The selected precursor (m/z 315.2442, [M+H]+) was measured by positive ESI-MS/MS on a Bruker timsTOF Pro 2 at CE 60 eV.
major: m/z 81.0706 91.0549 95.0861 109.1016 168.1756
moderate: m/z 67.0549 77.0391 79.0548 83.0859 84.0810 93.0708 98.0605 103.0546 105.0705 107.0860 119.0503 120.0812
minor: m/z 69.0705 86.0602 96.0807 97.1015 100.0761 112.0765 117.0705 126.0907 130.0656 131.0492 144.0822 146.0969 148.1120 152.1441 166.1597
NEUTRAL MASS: 314.2358
CANDIDATE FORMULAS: C18H35O2P (-1.7 ppm), C20H30N2O (+3.5 ppm), C13H27FN8 (+8.4 ppm); 8 CHNOPSFCl formulas within 10 ppm
FORMULA: C20H30N2O
DIAGNOSTIC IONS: 91.0549 = benzyl/tropylium; 77.0391 = phenyl
GROUPS: amide, primary amine, benzene ring, piperidine
SMILES: NCC(C(=O)N1CCCC(C2CCCCC2)C1)c1ccccc1
NAME: 3-amino-1-(3-cyclohexylpiperidin-1-yl)-2-phenylpropan-1-one
